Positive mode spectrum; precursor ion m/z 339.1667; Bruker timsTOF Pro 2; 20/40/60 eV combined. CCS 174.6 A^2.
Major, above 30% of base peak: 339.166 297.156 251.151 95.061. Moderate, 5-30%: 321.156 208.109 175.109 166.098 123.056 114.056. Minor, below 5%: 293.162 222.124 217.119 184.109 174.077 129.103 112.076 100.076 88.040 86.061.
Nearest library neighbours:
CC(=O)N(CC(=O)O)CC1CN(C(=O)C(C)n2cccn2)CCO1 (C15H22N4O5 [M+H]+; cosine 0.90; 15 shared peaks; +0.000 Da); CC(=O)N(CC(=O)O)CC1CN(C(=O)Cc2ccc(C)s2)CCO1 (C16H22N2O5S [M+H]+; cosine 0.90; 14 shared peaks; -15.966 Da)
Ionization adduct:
[M+H]+
Which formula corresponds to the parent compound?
C15H22N4O5
Peak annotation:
297.156 C13H21N4O4+, 251.151 C12H19N4O2+, 208.109 C10H14N3O2+, 175.109 C7H15N2O3+, 166.098 C8H12N3O+, 123.056 C6H7N2O+, 114.056 C5H8NO2+, 95.061 C5H7N2+
Which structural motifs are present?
carboxylic acid, amide, morpholine, pyrazole
Write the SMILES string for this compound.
CC(=O)N(CC(=O)O)CC1CN(C(=O)Cn2cc(C)cn2)CCO1
